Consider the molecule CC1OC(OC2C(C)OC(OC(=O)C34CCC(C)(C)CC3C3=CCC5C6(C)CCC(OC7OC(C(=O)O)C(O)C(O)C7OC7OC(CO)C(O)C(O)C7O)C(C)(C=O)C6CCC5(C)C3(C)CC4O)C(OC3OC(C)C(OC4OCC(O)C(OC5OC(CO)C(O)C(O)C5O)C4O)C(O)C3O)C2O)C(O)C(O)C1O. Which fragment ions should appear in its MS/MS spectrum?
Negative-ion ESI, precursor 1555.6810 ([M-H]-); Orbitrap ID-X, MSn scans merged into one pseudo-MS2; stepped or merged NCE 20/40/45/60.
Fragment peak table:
113.024:71[C5H5O3-] 101.024:73[C4H5O3-] 99.009:100[C4H3O3-] 89.024:49[C3H5O3-] 85.029:58[C4H5O2-] 71.014:87[C3H3O2-] 41.003:43[C2HO-]
